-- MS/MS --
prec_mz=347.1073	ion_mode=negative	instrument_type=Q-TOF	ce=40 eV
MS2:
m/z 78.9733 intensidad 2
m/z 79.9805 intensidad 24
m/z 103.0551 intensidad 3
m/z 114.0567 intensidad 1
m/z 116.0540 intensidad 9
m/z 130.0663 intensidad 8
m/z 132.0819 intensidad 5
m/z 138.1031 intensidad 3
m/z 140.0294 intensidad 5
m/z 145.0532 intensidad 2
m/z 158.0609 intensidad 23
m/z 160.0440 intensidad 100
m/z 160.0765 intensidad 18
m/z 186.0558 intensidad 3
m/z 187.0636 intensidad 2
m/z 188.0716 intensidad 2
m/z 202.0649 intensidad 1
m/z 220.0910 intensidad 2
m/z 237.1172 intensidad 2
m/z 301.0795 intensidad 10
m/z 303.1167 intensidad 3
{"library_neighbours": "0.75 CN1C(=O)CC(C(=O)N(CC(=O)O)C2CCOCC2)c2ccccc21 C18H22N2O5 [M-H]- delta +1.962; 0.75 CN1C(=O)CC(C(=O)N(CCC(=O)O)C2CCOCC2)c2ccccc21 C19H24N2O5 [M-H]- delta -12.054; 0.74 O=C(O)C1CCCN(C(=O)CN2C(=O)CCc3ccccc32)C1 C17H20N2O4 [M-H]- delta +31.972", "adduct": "[M-H]-", "formula": "C17H20N2O4S", "smiles": "CN1C(=O)CC(C(=O)NC2(C(=O)O)CCSCC2)c2ccccc21"}
